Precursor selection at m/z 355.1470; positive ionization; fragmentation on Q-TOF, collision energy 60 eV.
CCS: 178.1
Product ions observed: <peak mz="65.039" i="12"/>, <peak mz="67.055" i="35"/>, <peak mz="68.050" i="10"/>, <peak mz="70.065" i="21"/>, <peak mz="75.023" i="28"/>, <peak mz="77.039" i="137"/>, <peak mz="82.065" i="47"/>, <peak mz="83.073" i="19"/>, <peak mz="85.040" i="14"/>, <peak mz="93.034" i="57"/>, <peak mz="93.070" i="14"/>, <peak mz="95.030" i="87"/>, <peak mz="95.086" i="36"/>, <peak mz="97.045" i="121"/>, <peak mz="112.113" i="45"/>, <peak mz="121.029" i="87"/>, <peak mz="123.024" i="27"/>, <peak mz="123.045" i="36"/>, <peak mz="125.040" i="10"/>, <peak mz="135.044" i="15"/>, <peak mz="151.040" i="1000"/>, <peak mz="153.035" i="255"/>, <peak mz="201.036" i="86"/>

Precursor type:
[M+H]+
What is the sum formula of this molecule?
C17H20F2N2O4
In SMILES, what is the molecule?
O=C(NCc1cc2c(cc1OC(F)F)OCO2)NCC1(C2CC2)CC1
Exam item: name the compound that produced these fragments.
3-({[1,1'-bi(cyclopropane)]-1-yl}methyl)-1-{[6-(difluoromethoxy)-1,3-dioxaindan-5-yl]methyl}urea
